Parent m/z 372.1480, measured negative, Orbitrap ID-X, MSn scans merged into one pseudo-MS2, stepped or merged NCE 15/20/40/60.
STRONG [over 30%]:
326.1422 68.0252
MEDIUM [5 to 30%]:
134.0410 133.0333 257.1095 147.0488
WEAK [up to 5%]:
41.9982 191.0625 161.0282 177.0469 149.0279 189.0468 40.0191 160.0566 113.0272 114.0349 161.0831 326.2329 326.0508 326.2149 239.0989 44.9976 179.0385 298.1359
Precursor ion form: [M+HCOO]-
What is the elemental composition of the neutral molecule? C17H18FN5O
Notes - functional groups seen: amide, benzene ring, indole, piperidine, aryl fluoride
Assigned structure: O=C(c1cc2cc(F)ccc2[nH]1)N1CCCC(Cn2ccnn2)C1
